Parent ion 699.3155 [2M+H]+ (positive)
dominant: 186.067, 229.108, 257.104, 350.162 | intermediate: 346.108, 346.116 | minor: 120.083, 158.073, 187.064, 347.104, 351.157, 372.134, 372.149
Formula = C19H19N5O2
Fragments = 350.162 C19H20N5O2+; 257.104 C13H13N4O2+; 229.108 C12H13N4O+; 186.067 C10H8N3O+
Smiles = [nH]1nc(-c2cccc(C(=O)NC(C)C(=O)Nc3ccccc3)c2)nc1C
Instrument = Bruker timsTOF Pro 2
Collision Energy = stepped 20/40/60 eV
Ccs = 258.3
